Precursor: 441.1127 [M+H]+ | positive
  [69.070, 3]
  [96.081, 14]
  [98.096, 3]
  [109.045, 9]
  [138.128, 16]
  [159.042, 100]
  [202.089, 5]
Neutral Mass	440.1051
Formula	C17H23F3N2O4S2
Fragments	159.042 C8H6F3+; 109.045 C7H6F+; 96.081 C6H10N+
Smiles	O=S(=O)(Cc1ccc(C(F)(F)F)cc1)NCC1CCN(S(=O)(=O)C2CC2)CC1
Instrument	Orbitrap ID-X
Collision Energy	60% (normalized)
